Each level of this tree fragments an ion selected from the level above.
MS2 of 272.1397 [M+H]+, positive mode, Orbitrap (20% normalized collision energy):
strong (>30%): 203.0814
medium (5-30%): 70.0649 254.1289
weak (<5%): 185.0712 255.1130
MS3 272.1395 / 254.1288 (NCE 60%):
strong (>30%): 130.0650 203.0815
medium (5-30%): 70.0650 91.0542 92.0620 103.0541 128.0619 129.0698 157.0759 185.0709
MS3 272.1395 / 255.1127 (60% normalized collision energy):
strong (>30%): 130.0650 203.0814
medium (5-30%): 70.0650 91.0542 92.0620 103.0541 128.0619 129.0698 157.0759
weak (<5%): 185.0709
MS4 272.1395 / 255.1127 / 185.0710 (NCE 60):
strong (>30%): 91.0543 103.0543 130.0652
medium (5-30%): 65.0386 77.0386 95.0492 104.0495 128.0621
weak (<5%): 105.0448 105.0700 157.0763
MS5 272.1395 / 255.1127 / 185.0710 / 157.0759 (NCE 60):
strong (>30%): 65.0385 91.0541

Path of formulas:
C15H18N3O2+, minus H2O gives C15H16N3O+
C15H18N3O2+, minus H3N gives C15H15N2O2+, minus C4H6O gives C11H9N2O+, minus CO gives C10H9N2+
Formula: C15H17N3O2
Smiles: Cc1ccc(-c2cc(C(=O)NC3(CO)CC3)[nH]n2)cc1
